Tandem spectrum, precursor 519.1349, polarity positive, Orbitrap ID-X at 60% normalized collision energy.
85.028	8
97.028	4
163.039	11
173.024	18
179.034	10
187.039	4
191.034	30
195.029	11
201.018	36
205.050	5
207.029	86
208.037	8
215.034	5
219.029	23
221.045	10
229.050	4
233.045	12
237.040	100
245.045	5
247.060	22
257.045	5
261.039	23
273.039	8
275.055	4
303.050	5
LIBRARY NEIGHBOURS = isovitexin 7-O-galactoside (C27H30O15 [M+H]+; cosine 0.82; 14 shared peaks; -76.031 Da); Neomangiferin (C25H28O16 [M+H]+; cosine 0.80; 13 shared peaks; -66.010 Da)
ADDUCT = [M+H]+
NEUTRAL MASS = 518.1272
FORMULA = C21H26O15
RDBE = 9
GROUPS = phenol, alcohol, glycoside, benzene ring
SMILES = O=c1ccc2c(O)c(C3OC(CO)C(O)C(O)C3O)c(O)c(OC3OC(CO)C(O)C(O)C3O)c2o1
